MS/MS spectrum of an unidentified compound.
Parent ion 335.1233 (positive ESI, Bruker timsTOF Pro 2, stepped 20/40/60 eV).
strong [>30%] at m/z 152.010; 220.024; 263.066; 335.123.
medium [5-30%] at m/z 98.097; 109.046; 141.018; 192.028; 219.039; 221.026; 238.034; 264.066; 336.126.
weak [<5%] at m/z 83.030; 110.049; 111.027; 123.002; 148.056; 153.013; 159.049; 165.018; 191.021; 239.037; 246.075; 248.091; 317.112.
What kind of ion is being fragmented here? [M+H]+. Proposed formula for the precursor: C17H20FN2O2S+. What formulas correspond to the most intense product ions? 317.112 C17H18FN2OS+; 263.066 C13H12FN2OS+; 220.024 C11H7FNOS+; 219.039 C11H8FN2S+; 192.028 C10H7FNS+; 109.046 C7H6F+; 98.097 C6H12N+. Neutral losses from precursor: H2O (water) to 317.112. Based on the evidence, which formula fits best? C17H19FN2O2S. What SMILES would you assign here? CC1(C)CN(C(=O)c2csc(Cc3ccccc3F)n2)CCO1. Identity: 4-{2-[(2-fluorophenyl)methyl]-1,3-thiazole-4-carbonyl}-2,2-dimethylmorpholine.
